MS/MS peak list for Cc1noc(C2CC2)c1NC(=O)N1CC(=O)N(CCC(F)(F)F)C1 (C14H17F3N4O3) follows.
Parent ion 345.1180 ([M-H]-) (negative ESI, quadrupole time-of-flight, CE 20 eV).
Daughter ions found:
• 81.0348:2
• 96.0453:3
• 124.0404:42
• 159.0372:7
• 161.0530:2
• 164.0591:34
• 165.0671:43
• 179.0440:6
• 181.0593:100
• 261.0852:3
• 304.0908:3
• 345.1185:17
